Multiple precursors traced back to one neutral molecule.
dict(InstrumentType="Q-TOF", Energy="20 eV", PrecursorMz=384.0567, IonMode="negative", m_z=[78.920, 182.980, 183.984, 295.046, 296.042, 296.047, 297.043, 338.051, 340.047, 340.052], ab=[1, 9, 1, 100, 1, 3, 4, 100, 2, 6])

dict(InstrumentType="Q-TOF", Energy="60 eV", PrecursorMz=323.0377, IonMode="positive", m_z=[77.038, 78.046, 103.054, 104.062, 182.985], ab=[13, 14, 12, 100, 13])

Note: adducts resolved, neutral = 339.0585 from 384.0567 as [M+HCOO]-; 339.0570 from 323.0377 as [M+H-NH3]+.
Question: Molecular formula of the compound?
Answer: C14H18BrN3O2
Question: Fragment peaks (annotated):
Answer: from the [M+HCOO]- precursor, 338.051 C14H17BrN3O2-, 295.046 C13H16BrN2O-, 182.980 C8H8Br-
Question: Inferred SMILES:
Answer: C(N)(=O)N1CCC(NC(=O)C(C)c2ccc(Br)cc2)C1
